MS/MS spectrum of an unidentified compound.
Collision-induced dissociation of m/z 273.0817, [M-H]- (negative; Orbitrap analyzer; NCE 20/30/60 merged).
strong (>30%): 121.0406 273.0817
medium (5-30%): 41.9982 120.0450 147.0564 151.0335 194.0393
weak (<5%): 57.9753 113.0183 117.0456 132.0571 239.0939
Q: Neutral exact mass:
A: 274.0888
Q: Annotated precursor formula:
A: C13H13N4OS-
Q: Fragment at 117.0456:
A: C7H5N2-
Q: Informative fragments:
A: 41.9982 = cyanate
Q: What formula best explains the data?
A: C13H14N4OS
Q: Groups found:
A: amide, aniline nitrogen, pyridine, thiazole
Q: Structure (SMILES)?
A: Nc1nc2c(s1)CC(NC(=O)c1ccncc1)CC2
